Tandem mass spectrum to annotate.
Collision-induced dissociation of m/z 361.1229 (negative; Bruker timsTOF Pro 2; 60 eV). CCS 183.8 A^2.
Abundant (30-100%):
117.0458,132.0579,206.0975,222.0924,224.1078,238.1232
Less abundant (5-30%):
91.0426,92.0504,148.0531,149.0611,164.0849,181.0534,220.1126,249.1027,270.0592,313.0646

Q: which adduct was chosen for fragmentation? [M-H]-
Formula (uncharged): C18H22N2O4S
2D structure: COc1ccc(C(C)(C)C)cc1S(=O)(=O)Nc1ccccc1C(N)=O
Identify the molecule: 2-(5-tert-butyl-2-methoxybenzenesulfonamido)benzamide
